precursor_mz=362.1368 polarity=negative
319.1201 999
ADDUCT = [M-H]-
FORMULA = C18H17N7O2
PRECURSOR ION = C18H16N7O2-
GROUPS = amide, benzene ring
SMILES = NC(=O)C1Cc2ccccc2CN1C(=O)c1cccc(-n2nnnc2N)c1
INSTRUMENT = Orbitrap ID-X
COLLISION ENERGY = NCE 15
